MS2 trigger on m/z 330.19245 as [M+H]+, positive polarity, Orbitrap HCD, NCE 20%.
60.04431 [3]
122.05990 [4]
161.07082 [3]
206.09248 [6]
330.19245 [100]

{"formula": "C17H23N5O2", "groups": "amide, methoxy, pyridine", "smiles": "COc1ccc(-c2cn(CC(=O)NC3CCCCCC3)nn2)cn1"}
